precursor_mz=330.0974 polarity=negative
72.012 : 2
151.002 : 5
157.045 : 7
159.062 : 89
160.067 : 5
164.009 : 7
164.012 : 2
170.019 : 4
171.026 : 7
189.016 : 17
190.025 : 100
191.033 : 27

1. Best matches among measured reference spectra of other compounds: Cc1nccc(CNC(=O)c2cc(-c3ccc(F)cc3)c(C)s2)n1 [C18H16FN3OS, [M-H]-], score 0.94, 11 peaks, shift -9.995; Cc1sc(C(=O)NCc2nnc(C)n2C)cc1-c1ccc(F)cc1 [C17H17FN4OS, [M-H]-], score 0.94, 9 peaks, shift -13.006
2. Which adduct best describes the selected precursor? [M-H]-
3. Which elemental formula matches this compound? C18H18FNO2S
4. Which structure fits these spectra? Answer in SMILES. Cc1sc(C(=O)NC2C=CC(CO)C2)cc1-c1ccc(F)cc1
5. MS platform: Bruker timsTOF Pro 2
6. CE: 60 eV
7. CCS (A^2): 185.2
